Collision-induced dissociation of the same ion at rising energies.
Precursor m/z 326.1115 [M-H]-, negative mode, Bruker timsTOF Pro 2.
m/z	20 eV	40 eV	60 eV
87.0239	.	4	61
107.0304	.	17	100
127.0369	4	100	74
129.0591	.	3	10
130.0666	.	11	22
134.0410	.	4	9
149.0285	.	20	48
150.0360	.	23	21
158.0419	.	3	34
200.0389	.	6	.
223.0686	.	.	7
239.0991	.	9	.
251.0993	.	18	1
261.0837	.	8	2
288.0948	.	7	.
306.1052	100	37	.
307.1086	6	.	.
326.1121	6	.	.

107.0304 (C7H4F-) becomes the base peak at high energy, while 306.1052 (C18H13FN3O-) holds that role at low energy.
What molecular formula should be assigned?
C18H15F2N3O
Putative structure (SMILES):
c1cc(CC(=O)Nc2ccnn2-c2ccccc2C)c(F)cc1F
